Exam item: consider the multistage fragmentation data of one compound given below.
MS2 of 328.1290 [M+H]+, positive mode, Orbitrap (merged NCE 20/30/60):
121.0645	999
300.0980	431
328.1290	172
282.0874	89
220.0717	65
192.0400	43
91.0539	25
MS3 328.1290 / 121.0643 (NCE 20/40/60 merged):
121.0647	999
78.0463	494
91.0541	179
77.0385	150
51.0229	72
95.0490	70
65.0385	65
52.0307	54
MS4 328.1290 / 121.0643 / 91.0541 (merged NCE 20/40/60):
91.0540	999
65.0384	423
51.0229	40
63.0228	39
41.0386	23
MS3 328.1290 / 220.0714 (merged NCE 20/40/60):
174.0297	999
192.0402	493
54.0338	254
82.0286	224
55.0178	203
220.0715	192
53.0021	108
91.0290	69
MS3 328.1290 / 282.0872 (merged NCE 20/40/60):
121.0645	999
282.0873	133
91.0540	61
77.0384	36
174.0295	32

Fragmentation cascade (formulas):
C17H18N3O4+, minus C9H9N3O3 gives C8H9O+, minus CH2O gives C7H7+
C17H18N3O4+, minus C7H8O gives C10H10N3O3+
C17H18N3O4+, minus C2H6O gives C15H12N3O3+
{"formula": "C17H17N3O4", "smiles": "CCOC(=O)c1c[nH]c2c(cnn2Cc2ccc(OC)cc2)c1=O"}
